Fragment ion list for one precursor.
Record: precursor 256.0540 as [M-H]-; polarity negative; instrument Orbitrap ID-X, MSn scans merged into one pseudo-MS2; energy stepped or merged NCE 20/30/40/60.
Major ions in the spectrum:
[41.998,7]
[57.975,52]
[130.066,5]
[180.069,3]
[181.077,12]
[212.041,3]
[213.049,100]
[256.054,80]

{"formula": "C13H11N3OS", "name": "PKG drug G1", "smiles": "CC1=Nc2ccccc2C1=Cc1[nH]c(=S)[nH]c1O"}
